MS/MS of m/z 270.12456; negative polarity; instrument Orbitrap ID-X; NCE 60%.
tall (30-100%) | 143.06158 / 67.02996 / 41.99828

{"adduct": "[M-H]-", "neutral_mass": "271.1321", "formula": "C15H17N3O2", "fragments": "143.06158 C9H7N2-; 67.02996 C3H3N2-; 41.99828 CNO-", "smiles": "C1CC1(O)C(=O)NC(C)c1ccc(-n2ccnc2)cc1"}
